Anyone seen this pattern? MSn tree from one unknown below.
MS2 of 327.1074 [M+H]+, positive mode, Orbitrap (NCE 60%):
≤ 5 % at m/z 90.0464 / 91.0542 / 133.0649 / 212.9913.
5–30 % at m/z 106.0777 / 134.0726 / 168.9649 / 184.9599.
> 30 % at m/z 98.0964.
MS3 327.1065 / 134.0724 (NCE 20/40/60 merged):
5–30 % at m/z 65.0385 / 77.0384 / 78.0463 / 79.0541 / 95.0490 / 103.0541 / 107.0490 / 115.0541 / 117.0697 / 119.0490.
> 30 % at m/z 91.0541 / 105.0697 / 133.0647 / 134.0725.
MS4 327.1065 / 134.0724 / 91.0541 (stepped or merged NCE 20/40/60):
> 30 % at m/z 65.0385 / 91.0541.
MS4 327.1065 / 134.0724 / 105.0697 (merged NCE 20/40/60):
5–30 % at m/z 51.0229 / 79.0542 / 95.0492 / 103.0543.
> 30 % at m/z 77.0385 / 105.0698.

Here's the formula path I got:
C15H24BrN2O+, minus C6H14BrN2 gives C9H10O+, minus C2H3O gives C7H7+
C15H24BrN2O+, minus C6H14BrN2 gives C9H10O+, minus CHO gives C8H9+
{"formula": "C15H23BrN2O", "smiles": "CCOc1ccc(Br)cc1CNCC1CCNCC1"}
